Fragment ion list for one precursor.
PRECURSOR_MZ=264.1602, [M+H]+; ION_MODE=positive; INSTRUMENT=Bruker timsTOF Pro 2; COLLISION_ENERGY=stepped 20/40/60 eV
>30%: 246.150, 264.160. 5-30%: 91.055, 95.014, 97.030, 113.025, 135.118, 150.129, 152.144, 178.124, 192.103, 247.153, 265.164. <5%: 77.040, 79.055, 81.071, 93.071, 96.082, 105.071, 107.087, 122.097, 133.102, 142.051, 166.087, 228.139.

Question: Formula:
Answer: C15H21NO3
Question: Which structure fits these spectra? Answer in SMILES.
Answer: O=C(O)C1(C(=O)N2CCCC3(CC=CCC3)C2)CC1
